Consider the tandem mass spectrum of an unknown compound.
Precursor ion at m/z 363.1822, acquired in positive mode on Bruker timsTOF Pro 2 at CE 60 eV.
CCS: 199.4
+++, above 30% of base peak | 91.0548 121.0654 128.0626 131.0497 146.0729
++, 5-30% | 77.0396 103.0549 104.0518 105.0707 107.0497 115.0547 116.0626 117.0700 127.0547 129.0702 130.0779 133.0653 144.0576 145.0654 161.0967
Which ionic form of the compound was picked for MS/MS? [M+H]+. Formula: C21H22N4O2. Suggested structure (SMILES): COc1ccc(C(NC(=O)Cn2cnc(-c3ccccc3)n2)C2CC2)cc1.
